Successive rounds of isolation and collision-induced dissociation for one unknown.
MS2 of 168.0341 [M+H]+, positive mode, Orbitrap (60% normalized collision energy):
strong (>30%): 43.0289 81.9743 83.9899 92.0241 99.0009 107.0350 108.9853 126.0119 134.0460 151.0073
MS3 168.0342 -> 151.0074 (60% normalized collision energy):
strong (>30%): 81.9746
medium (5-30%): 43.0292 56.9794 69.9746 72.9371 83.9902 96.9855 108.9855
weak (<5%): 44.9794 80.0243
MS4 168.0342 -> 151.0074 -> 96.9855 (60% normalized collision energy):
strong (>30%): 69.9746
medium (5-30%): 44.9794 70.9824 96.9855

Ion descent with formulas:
C5H6N5S+ -(H3N)-> C5H3N4S+ -(C2H2N2)-> C3HN2S+
- Formula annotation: C5H5N5S
- Predicted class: Imidazopyrimidines / Purines and purine derivatives
- Proposed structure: n1c(N)nc(S)c2[nH]cnc12
- Putative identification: 6-Thioguanine
